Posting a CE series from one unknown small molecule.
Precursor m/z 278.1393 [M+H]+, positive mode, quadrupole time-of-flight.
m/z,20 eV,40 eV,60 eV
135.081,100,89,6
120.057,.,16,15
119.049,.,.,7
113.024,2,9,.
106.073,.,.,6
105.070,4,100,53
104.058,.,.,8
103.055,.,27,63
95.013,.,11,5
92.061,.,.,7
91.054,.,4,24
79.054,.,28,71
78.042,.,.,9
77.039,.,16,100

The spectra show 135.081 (C9H11O+) as the strongest signal at low energy, with 77.039 (C6H5+) taking its place at high energy.
Assigned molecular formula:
C15H19NO4
SMILES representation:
C1CC1(C(=O)O)C(=O)N(C)CCc1ccccc1OC
